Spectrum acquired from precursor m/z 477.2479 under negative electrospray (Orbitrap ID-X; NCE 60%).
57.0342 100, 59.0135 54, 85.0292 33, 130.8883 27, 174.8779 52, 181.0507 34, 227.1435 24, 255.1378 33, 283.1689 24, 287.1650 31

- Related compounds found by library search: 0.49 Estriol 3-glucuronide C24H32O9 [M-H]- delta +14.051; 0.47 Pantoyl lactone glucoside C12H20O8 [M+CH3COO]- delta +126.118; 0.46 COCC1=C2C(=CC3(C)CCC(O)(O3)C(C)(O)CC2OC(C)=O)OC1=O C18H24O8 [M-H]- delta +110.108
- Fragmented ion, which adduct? [M-H]-
- Proposed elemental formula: C26H38O8
- Are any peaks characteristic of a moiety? 59.0135 = acetate or sugar cross-ring ion
- What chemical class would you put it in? Steroid acids
- Putative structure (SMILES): C=C1CC2C(C)(CCC(=O)O)C(C(C)(C)O)CCC2(C)C2C(=O)OC(C)(C(=O)OC)C(=O)C12C
